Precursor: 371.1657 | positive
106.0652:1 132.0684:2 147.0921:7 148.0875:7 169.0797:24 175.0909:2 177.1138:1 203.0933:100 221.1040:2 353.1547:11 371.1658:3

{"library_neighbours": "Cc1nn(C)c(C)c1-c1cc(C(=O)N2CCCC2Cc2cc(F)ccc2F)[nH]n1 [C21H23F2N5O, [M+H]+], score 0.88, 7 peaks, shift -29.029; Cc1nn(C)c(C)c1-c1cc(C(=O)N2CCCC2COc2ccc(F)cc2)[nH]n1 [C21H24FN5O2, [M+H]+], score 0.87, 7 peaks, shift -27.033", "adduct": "[M+H]+", "formula": "C18H22N6OS", "fragments": "353.1547 C18H21N6S+, 203.0933 C10H11N4O+, 169.0797 C8H13N2S+", "groups": "amide, pyrazole, thiazole", "smiles": "Cc1nn(C)c(C)c1-c1cc(C(=O)Nc2nc3c(s2)CCCCC3)[nH]n1", "instrument": "Bruker timsTOF Pro 2", "collision_energy": "40 eV", "ccs": "198.9"}
